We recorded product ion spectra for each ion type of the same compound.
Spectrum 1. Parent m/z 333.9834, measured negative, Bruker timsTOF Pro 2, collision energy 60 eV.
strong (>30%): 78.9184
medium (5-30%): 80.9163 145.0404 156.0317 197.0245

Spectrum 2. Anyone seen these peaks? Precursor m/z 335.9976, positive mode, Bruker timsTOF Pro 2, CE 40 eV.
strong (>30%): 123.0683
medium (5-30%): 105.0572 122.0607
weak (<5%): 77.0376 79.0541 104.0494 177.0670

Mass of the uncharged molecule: 334.9907 from 333.9834 as [M-H]-, 334.9903 from 335.9976 as [M+H]+.
formula: C13H10BrN3O3
fragments: from the [M+H]+ precursor, 123.0683 C7H9NO+; 122.0607 C7H8NO+; 105.0572 C7H7N+; 104.0494 C7H6N+
smiles: CCc1cc(-c2nc(-c3ccc(Br)o3)no2)cc(=O)[nH]1
